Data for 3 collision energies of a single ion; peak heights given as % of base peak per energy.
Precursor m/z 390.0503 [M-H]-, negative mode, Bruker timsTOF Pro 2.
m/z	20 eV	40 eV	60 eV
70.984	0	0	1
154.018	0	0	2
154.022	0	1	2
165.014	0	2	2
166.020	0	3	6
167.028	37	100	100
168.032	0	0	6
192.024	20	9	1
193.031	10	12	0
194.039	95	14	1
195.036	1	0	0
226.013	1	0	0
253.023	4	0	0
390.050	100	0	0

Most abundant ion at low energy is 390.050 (C16H13FN5O2S2-); at high energy it is 167.028 (C7H7N2OS-).
Q: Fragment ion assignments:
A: 167.028 C7H7N2OS-
Q: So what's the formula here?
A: C16H14FN5O2S2
Q: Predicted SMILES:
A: Cc1nc(SCc2nnc(C(=O)Nc3ccc(F)cc3)s2)nc(O)c1C
